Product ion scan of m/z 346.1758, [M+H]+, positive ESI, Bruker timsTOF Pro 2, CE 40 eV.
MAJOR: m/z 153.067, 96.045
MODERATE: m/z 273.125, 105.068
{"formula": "C18H23N3O4", "smiles": "COc1cccc(C2CN(Cc3cn(C)c(=O)n(C)c3=O)CCO2)c1"}
